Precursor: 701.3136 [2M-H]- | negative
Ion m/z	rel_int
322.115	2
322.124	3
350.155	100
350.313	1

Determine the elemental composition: C17H25N3O3S. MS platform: Bruker timsTOF Pro 2. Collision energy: stepped 20/40/60 eV. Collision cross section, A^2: 266.9.
